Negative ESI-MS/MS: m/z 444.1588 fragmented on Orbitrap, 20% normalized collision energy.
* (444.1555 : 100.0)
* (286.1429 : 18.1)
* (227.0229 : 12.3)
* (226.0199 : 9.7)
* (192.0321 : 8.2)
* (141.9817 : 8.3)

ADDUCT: [M-H]-
NEUTRAL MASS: 445.1656
FORMULA: C24H28ClNO5
PRECURSOR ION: C24H27ClNO5-
RDBE: 11
NAME: cyclohexyl 4-(3-chloro-4-hydroxy-5-methoxyphenyl)-2-methyl-5-oxo-1,4,5,6,7,8-hexahydroquinoline-3-carboxylate
SMILES: COc1cc(C2C(C(=O)OC3CCCCC3)=C(C)NC3=C2C(=O)CCC3)cc(Cl)c1O
